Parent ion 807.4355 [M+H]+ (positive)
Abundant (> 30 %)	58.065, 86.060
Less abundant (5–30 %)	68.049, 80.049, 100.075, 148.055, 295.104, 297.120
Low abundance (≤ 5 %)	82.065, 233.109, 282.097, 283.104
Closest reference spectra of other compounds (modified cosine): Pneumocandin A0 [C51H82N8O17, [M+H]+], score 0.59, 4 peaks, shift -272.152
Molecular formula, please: C42H56F2N8O6
Exercise: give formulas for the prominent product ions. 297.120 C18H15F2N2+, 148.055 C9H7FN+, 86.060 C4H8NO+, 68.049 C4H6N+, 58.065 C3H8N+
Best-matching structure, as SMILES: C(c1c(-c2[nH]c3cc(F)ccc3c2CC2CC(O)CN2C(=O)C(CC)NC(=O)C(C)NC)[nH]c2cc(F)ccc12)C1CC(O)CN1C(=O)C(CC)NC(=O)C(C)NC
Best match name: Birinapant
Instrument: Orbitrap ID-X
CE: 60% (normalized)
